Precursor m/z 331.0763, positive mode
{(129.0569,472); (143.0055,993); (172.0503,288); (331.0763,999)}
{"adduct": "[M+H]+", "neutral_mass": "330.0684", "candidate_formulas": "C18H16Cl2N2 (-0.1 ppm), C13H15FN2O5S (+1.4 ppm), C16H12ClFN4O (+2.0 ppm); 46 CHNOPSFCl formulas within 5 ppm", "formula": "C16H12ClFN4O", "fragments": "172.0503 C9H6N3O+, 143.0055 C7H5ClF+", "smiles": "O=C(NCc1ccc(F)c(Cl)c1)c1ccc(-n2cccn2)nc1", "instrument": "Orbitrap ID-X", "collision_energy": "NCE 20%"}
